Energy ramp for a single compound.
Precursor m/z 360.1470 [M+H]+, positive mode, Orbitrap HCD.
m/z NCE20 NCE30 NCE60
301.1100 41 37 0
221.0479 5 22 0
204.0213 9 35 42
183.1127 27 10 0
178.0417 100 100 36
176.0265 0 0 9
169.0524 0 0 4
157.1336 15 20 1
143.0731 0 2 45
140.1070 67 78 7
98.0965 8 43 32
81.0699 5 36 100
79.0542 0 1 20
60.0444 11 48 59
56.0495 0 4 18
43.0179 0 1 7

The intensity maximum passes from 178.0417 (C10H9ClN+) at low energy to 81.0699 (C6H9+) at high energy.
Formula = C19H22ClN3O2
Smiles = [nH]1cc(-c2ccc(Cl)cc2)cc1C(=O)NC1CCC(NC(C)=O)CC1
